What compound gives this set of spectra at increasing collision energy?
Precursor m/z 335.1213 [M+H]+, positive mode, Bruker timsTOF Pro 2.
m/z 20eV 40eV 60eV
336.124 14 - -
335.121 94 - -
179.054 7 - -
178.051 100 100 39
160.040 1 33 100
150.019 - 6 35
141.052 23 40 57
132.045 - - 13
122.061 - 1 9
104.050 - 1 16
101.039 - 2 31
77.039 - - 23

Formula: C17H16F2N2O3
Structure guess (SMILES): Cc1cc(F)c(CNC(=O)c2coc3c2C(=O)NCCC3)c(F)c1
